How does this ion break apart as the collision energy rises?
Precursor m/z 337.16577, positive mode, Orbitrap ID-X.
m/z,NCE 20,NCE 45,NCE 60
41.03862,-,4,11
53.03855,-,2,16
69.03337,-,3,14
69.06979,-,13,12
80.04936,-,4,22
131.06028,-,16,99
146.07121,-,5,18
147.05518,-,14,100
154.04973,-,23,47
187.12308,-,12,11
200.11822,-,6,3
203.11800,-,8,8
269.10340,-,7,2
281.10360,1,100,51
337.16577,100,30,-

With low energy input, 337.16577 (C19H21N4O2+) is the prominent product ion; with high energy input, 147.05518 (C8H7N2O+) is.
adduct: [M+H]+
fragments: 281.10360 C15H13N4O2+, 147.05518 C8H7N2O+, 146.07121 C8H8N3+, 80.04936 C5H6N+, 69.06979 C5H9+, 53.03855 C4H5+, 41.03862 C3H5+
formula: C19H20N4O2
smiles: c1cc(N2CCCCC2)ccc1-c1noc(-c2cc(C3CC3)on2)n1
